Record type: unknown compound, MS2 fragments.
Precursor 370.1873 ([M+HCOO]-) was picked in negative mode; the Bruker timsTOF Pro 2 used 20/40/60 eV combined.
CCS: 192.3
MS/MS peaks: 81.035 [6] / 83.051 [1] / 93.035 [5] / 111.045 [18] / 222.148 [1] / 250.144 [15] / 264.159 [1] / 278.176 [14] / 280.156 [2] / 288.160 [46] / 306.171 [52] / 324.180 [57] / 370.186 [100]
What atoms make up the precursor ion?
C18H28NO7-
Major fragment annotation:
324.180 C17H26NO5-; 306.171 C17H24NO4-; 288.160 C17H22NO3-
What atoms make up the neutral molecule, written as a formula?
C17H27NO5
Best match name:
(3R,4S,5R)-3,4,5-trihydroxy-N-{1-oxaspiro[5.5]undecan-4-yl}cyclohex-1-ene-1-carboxamide
Propose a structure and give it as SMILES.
O=C(NC1CCOC2(CCCCC2)C1)C1=CC(O)C(O)C(O)C1
